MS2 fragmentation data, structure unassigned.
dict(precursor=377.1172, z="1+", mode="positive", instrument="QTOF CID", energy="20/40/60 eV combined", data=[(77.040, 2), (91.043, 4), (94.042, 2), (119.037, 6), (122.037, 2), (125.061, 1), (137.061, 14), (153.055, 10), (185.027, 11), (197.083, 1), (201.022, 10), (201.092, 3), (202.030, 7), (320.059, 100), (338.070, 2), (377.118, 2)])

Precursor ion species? [M+H]+. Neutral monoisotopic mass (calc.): 376.1093. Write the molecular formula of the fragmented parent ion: C18H21N2O5S+. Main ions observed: 320.059 C15H14NO5S+, 201.022 C8H9O4S+, 185.027 C8H9O3S+, 137.061 C8H9O2+, 119.037 C7H5NO+. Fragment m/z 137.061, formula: C8H9O2+. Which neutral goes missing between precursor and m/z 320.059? C3H7N. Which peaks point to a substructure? 77.040 = phenyl. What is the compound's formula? C18H20N2O5S. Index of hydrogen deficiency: 10. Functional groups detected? amide, methoxy, aniline nitrogen, sulfonamide, benzene ring. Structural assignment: COc1ccc(S(=O)(=O)Nc2cccc(C(=O)NC3CC3)c2)cc1OC.
